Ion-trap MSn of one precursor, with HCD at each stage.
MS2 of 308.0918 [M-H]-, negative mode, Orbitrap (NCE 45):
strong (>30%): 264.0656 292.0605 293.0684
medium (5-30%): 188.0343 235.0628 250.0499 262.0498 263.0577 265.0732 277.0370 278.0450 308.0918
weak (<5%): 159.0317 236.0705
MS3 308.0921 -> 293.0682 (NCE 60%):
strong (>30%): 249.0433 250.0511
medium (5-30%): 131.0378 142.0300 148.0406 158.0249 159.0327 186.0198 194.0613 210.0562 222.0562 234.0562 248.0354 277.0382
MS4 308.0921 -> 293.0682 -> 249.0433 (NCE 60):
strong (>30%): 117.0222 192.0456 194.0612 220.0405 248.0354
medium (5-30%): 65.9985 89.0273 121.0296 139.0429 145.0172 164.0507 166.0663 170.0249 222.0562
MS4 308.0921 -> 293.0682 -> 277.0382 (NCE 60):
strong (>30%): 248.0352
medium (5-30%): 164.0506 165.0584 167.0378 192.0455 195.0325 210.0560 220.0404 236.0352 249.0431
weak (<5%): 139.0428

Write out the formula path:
C18H14NO4- -(CH3)-> C17H11NO4- -(C2H4O)-> C15H7NO3-
C18H14NO4- -(CH3)-> C17H11NO4- -(CH4)-> C16H7NO4-
From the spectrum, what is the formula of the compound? C18H15NO4
Structure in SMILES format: COc1cc(OC)c2c(=O)c(C(=O)c3ccccc3)c[nH]c2c1
